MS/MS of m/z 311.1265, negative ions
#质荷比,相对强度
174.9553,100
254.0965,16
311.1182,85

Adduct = [M-H]-
Candidate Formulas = C17H19F3O2 (+0.2 ppm), C15H16N6O2 (+1.0 ppm), C10H19F3N6S (-2.0 ppm), C9H22Cl2N8 (-2.2 ppm); 22 CHNOPSFCl formulas within 5 ppm
Formula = C15H16N6O2
Precursor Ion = C15H15N6O2-
Instrument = Orbitrap ID-X
Collision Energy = 20% (normalized)
